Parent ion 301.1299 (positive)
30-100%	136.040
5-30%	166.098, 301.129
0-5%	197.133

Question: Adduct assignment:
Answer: [M+H]+
Question: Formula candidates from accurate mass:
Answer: C15H16N4O3 (+1.3 ppm), C9H22Cl2N6O (-2.0 ppm), C12H17FN4O4 (-2.5 ppm), C9H18F2N4O5 (-6.3 ppm); 36 CHNOPSFCl formulas within 10 ppm
Question: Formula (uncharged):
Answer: C15H16N4O3
Question: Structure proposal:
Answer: C1Cc2c(ncn(C)c2=O)CN1C(=O)c1c(C)ccnc1O
Question: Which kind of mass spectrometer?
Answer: Bruker timsTOF Pro 2
Question: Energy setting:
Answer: 20 eV
Question: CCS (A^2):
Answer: 169.9
